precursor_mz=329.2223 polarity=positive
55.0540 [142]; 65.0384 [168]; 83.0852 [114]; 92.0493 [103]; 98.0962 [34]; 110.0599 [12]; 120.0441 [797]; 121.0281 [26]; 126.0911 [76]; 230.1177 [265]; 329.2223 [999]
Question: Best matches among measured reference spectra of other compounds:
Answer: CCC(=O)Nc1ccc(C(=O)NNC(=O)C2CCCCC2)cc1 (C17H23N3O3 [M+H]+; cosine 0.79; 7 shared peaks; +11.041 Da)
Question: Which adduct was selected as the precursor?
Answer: [M+H]+
Question: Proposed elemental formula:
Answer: C20H28N2O2
Question: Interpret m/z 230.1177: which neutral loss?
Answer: C6H13N
Question: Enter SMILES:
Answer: O=C(Nc1ccc(C(=O)N2CCCCCC2)cc1)C1CCCCC1
Question: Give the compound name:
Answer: N-[4-(1-azepanylcarbonyl)phenyl]cyclohexanecarboxamide
Question: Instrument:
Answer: Orbitrap ID-X, MSn scans merged into one pseudo-MS2
Question: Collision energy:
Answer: stepped or merged NCE 20/40/45/60
